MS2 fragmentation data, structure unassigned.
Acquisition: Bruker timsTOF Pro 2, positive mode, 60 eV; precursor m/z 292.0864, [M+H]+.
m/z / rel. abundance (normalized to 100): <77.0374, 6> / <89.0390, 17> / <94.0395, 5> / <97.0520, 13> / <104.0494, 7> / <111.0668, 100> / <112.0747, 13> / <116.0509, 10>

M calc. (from [M+H]+): 292.0864 - 1.0073 = 291.0791 Da
Mass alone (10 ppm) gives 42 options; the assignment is C12H13N5O2S, error +0.4 ppm, RDBE 9.
Annotated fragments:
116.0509 C8H6N+, loss of C4H8N4O2S
111.0668 C4H7N4+, loss of C8H7NO2S
97.0520 C3H5N4+, loss of C9H9NO2S
94.0395 C4H4N3+, loss of C8H10N2O2S
89.0390 C7H5+, loss of C5H9N5O2S
77.0374 C6H5+, loss of C6H9N5O2S; phenyl
Fragments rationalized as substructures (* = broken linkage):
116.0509 *c1cccc(CC#N)c1
111.0668 *Nc1nc(CC)n[nH]1
97.0520 *Cc1n[nH]c(N*)n1
94.0395 *c1nc(CC)n[nH]1
Identified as 3-(cyanomethyl)-N-(3-ethyl-1H-1,2,4-triazol-5-yl)benzene-1-sulfonamide (C12H13N5O2S); SMILES: CCc1n[nH]c(NS(=O)(=O)c2cccc(CC#N)c2)n1
